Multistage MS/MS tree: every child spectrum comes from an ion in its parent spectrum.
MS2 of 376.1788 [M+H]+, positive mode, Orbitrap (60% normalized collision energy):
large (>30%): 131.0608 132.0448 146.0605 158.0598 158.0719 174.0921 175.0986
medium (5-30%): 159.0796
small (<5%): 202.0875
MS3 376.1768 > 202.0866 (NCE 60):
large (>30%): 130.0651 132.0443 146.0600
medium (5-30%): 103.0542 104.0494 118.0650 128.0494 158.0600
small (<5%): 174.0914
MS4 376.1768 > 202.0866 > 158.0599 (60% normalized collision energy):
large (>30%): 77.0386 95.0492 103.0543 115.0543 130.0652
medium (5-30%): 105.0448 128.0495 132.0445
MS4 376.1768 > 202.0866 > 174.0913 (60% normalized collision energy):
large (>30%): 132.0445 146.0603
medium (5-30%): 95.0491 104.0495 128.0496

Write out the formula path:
C21H22N5O2+ -(C9H10N4)-> C12H12NO2+ -(C2H4O)-> C10H8NO+
C21H22N5O2+ -(C9H10N4)-> C12H12NO2+ -(CO)-> C11H12NO+
Formula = C21H21N5O2
Smiles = O=C(CCC1Cc2ccccc2NC1=O)NCc1ccc(-n2ccnc2)nc1
